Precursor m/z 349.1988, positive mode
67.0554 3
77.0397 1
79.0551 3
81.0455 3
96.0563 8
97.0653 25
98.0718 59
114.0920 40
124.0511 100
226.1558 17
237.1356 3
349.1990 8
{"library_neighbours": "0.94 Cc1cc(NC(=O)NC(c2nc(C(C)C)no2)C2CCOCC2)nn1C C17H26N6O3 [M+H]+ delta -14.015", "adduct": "[M+H]+", "candidate_formulas": "C18H27F3O3 (+0.8 ppm), C16H24N6O3 (+1.5 ppm), C18H30F2O2S (-5.6 ppm), C14H23F3N6O (+8.6 ppm), C17H29FO6 (-9.5 ppm); 36 CHNOPSFCl formulas within 10 ppm", "formula": "C16H24N6O3", "fragments": "124.0511 C5H6N3O+, 114.0920 C6H12NO+, 98.0718 C4H8N3+", "smiles": "CC(C)c1noc(C(NC(=O)Nc2ccn(C)n2)C2CCOCC2)n1", "instrument": "Bruker timsTOF Pro 2", "collision_energy": "20/40/60 eV combined", "ccs": "184.7"}
